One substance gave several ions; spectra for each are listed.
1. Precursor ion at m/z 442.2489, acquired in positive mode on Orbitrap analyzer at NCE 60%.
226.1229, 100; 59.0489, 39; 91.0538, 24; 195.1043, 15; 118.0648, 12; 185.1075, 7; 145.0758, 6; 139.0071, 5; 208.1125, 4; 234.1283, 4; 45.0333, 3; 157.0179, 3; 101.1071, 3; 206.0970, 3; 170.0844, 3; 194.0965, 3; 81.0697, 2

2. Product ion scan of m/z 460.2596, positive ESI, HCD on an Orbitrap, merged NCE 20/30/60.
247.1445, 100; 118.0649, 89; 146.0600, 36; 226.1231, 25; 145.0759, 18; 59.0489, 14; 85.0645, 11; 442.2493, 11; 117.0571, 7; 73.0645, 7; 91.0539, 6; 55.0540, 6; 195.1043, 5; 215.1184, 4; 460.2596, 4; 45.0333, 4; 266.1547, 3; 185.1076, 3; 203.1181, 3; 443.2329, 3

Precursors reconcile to 459.2522 from 442.2489 as [M+H-H2O]+, 459.2523 from 460.2596 as [M+H]+.
- What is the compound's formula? C28H33N3O3
- What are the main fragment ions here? from the [M+H]+ precursor, 247.1445 C14H19N2O2+; 226.1231 C15H16NO+; 146.0600 C9H8NO+; 145.0759 C9H9N2+; 118.0649 C8H8N+
- Compound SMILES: COCc1ccc(-c2ccc(N(CC(N)C(C)OC)C(=O)C3CC3c3ccccn3)cc2)cc1
